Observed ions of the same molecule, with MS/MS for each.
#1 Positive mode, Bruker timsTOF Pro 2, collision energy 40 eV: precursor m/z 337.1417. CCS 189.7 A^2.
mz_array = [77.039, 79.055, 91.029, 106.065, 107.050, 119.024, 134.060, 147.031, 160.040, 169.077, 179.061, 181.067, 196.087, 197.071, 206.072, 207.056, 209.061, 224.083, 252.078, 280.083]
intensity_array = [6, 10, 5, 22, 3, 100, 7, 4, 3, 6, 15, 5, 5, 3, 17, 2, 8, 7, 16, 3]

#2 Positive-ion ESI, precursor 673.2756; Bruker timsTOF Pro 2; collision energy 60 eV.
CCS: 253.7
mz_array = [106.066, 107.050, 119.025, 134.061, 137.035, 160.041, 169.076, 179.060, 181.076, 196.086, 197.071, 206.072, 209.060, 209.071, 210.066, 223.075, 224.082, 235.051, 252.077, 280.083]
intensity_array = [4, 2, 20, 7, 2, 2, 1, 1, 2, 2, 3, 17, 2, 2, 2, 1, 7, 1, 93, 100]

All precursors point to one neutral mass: 336.1344 from 337.1417 as [M+H]+, 336.1342 from 673.2756 as [2M+H]+.
Q: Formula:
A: C17H16N6O2
Q: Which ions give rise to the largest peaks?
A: from the [2M+H]+ precursor, 280.083 C14H10N5O2+, 134.061 C8H8NO+, 106.066 C7H8N+
Q: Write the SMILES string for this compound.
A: Cc1ccc(C(=O)NC2CC2)cc1NC(=O)c1cnc2[nH]nnc2c1
